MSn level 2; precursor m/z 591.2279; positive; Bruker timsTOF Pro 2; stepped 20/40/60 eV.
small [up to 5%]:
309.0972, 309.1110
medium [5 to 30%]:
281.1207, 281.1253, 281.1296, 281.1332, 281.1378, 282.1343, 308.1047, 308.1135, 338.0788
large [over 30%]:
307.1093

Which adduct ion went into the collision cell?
[2M+Na]+
What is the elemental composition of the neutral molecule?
C13H20N2O3S
